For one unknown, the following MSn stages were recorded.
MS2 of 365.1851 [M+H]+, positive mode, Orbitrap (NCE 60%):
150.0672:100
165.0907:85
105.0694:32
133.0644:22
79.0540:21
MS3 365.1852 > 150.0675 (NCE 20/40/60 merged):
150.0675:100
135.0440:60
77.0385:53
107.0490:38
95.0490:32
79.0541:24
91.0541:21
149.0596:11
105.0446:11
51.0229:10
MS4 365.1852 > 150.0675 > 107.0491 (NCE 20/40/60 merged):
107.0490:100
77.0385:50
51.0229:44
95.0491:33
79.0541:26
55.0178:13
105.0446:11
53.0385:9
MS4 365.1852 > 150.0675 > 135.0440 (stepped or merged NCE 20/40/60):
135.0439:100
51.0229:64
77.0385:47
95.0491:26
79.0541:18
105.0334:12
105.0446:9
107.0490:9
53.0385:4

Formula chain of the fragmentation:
C22H25N2O3+ -(C13H15N2O)-> C9H10O2+ -(C2H3O)-> C7H7O+
C22H25N2O3+ -(C13H15N2O)-> C9H10O2+ -(CH3)-> C8H7O2+
Q: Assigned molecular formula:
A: C22H24N2O3
Q: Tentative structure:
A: COc1ccc(CCn2c(C)nc(=O)c(-c3ccccc3)c2C)cc1OC
